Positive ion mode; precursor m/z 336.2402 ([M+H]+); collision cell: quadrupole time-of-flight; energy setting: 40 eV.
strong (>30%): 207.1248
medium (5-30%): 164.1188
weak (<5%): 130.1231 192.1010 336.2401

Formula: C17H29N5O2
Q: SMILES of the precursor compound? CCC1(C)CN(C(=O)NC2CCc3nc(C(C)C)nn3C2)CCO1
Assigned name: 2-ethyl-2-methyl-N-[2-(propan-2-yl)-5H,6H,7H,8H-[1,2,4]triazolo[1,5-a]pyridin-6-yl]morpholine-4-carboxamide
